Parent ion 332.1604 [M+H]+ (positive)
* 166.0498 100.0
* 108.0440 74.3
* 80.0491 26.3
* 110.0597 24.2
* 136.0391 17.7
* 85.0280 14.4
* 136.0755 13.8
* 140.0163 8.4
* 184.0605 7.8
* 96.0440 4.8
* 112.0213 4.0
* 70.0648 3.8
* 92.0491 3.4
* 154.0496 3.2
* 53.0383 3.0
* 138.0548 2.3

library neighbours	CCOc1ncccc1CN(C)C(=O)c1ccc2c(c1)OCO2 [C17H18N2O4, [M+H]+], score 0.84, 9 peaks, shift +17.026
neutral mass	331.1532
formula	C17H21N3O4
fragments	166.0498 C8H8NO3+; 136.0391 C7H6NO2+; 110.0597 C6H8NO+; 108.0440 C6H6NO+; 80.0491 C5H6N+
smiles	c1(OC)ccc(C(=O)N(C)Cc2cccnc2OCC)c(OC)n1
instrument	Orbitrap ID-X
collision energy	60% (normalized)
